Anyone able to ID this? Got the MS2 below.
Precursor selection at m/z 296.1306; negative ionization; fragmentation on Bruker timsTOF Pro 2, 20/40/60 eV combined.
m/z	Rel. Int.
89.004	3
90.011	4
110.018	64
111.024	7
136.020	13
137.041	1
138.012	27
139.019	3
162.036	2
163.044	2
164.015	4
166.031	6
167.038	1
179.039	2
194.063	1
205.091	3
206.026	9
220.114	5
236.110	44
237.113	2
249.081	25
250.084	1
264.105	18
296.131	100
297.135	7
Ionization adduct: [M-H]-. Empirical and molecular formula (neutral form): C15H20FNO4. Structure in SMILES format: COC(=O)C(CC(C)C)N(C)C(=O)c1ccc(O)c(F)c1.
